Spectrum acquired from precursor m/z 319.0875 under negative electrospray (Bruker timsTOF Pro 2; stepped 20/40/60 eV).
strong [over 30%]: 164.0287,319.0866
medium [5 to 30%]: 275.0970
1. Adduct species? [M-H]-
2. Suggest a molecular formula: C14H16N4O3S
3. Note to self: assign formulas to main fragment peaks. 275.0970 C13H15N4OS-; 164.0287 C7H6N3S-
4. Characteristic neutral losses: CO2 (carbon dioxide) to 275.0970
5. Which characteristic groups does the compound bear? carboxylic acid; amide; piperidine; pyrazole; thiazole
6. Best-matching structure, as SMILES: C1CC(C(=O)O)CN(C(=O)c2cnc(-c3cnn(C)c3)s2)C1
